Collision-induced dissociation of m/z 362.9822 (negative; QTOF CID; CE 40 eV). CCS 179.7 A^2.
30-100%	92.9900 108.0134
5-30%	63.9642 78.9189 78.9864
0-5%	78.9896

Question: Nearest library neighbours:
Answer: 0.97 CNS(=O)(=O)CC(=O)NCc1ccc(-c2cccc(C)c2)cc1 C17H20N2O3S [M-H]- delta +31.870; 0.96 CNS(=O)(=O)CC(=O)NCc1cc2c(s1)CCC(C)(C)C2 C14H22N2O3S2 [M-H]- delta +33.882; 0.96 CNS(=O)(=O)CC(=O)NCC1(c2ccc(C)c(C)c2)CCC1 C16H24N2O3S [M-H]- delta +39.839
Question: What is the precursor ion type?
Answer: [M-H]-
Question: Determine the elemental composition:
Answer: C12H14BrFN2O3S
Question: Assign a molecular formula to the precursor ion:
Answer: C12H13BrFN2O3S-
Question: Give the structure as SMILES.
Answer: CNS(=O)(=O)CC(=O)NC1CC1c1ccc(Br)c(F)c1
